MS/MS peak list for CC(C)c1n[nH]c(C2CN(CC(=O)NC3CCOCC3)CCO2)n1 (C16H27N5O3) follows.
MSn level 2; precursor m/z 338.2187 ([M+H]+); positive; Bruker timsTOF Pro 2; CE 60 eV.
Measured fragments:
tall: 138.103 [C7H12N3+]
medium: 84.045 [C4H6NO+] 96.056 [C4H6N3+] 98.061 [C5H8NO+] 122.072 [C6H8N3+] 123.079 165.114 [C8H13N4+] 181.145 [C9H17N4+]
